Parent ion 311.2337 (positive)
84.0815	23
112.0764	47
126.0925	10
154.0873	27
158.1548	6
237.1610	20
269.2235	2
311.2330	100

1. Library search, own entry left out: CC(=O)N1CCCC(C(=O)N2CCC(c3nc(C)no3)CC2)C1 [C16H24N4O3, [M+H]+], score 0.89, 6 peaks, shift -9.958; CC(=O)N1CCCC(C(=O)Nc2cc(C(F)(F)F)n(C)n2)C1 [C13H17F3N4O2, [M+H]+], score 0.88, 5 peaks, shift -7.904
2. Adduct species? [M+H]+
3. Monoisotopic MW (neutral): 310.2256
4. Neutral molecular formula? C17H30N2O3
5. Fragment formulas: 237.1610 C13H21N2O2+; 158.1548 C9H20NO+; 154.0873 C8H12NO2+; 126.0925 C7H12NO+; 112.0764 C6H10NO+; 84.0815 C5H10N+
6. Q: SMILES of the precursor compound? CC(=O)N1CCCC(C(=O)N2CCC(OCC(C)C)CC2)C1
7. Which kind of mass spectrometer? Bruker timsTOF Pro 2
8. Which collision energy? stepped 20/40/60 eV
9. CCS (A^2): 179.2
